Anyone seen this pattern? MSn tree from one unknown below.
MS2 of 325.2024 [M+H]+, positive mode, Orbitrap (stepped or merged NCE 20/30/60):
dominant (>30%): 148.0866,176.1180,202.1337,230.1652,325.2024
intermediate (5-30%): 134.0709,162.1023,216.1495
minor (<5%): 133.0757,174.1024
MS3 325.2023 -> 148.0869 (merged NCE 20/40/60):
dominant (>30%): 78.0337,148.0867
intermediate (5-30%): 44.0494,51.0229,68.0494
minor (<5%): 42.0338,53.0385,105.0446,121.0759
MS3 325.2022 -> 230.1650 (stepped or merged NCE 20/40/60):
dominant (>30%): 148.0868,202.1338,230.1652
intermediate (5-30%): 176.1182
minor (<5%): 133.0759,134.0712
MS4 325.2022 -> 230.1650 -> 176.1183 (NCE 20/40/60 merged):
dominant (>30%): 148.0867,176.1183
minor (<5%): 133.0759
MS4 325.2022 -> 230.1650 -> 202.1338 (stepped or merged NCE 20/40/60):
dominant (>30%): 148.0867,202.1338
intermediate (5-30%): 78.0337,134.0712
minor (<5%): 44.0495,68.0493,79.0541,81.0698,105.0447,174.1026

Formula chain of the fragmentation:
C19H25N4O+ -(C11H15NO)-> C8H10N3+
C19H25N4O+ -(C5H5NO)-> C14H20N3+ -(C4H6)-> C10H14N3+
C19H25N4O+ -(C5H5NO)-> C14H20N3+ -(C2H4)-> C12H16N3+
- Give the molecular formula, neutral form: C19H24N4O
- Assigned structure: c1cc(OCC2CCCN(c3cc(C4CCC4)ncn3)C2)ccn1
